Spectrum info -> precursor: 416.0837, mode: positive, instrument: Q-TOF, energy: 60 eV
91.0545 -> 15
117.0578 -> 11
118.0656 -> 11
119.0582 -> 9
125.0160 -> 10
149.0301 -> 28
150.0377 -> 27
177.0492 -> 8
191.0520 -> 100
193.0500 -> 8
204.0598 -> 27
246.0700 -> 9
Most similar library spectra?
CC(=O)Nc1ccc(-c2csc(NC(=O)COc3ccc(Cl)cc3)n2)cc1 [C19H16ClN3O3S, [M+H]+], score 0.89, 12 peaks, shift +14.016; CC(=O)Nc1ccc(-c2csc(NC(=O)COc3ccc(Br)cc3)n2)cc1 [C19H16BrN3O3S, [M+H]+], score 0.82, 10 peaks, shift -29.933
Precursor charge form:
[M+H]+
Neutral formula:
C20H18ClN3O3S
Major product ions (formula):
204.0598 C10H10N3S+, 125.0160 C7H6Cl+, 118.0656 C8H8N+, 117.0578 C8H7N+, 91.0545 C7H7+
Predicted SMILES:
CC(=O)Nc1ccc(-c2csc(NC(=O)COc3cc(C)ccc3Cl)n2)cc1
